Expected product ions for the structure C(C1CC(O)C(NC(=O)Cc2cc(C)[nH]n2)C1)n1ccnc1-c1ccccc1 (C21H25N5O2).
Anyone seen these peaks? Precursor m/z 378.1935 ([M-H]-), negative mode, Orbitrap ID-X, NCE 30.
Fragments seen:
Peak m/z  Relative intensity  Ion
41.9979  24  CNO-
95.0607  78
121.0398  34
139.0502  9
143.0604  100
378.1917  15  C21H24N5O2-
